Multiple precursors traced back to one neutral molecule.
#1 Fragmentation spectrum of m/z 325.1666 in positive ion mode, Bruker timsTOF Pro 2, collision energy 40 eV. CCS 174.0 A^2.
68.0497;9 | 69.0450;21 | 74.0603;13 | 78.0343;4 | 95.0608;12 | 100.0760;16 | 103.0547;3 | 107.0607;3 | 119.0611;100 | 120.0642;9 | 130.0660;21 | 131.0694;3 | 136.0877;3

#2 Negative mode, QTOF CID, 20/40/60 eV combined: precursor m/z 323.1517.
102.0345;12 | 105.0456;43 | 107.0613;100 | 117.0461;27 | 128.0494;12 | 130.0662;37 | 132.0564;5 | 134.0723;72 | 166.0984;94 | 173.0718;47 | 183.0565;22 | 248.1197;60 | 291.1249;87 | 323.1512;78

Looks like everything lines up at 324.1593 from 325.1666 as [M+H]+; 324.1590 from 323.1517 as [M-H]- neutral.
Provide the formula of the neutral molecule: C18H20N4O2. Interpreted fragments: from the [M-H]- precursor, 291.1249 C17H15N4O-, 248.1197 C16H14N3-, 166.0984 C8H12N3O-, 134.0723 C7H8N3-, 107.0613 C6H7N2-. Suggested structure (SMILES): c1cc(C#N)ccc1CCC(=O)N1CC(OC)CC1c1ncc[nH]1.
